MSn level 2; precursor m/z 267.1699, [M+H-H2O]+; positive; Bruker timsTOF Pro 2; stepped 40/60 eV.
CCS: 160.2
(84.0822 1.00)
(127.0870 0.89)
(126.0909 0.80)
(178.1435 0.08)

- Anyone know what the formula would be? C14H24N2O4
- Peaks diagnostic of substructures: 84.0822 = tetrahydropyridinium (piperidine type)
- Tentative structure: N1(C(=O)CC(C)(C)CC(=O)O)CCCC(NC(C)=O)C1
